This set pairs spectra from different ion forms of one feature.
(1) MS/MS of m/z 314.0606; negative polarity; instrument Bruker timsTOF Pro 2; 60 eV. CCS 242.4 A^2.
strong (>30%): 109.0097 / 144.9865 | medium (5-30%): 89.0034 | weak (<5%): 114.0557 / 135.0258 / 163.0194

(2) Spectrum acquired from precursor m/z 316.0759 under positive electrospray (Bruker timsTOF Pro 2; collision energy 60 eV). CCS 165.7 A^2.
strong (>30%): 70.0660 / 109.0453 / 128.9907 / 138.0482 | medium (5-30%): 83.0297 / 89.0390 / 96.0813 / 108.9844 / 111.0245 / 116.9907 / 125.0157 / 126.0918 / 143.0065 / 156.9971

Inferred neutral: 315.0679 from 314.0606 as [M-H]-, 315.0686 from 316.0759 as [M+H]+
Neutral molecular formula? C14H15ClFNO4
Product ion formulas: from the [M+H]+ precursor, 128.9907 C6H3ClF+; 109.0453 C7H6F+; 108.9844 C6H2Cl+; 83.0297 C5H4F+; 70.0660 C4H8N+
What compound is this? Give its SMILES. CC(Oc1ccc(F)cc1Cl)C(=O)N1CCCC1C(=O)O
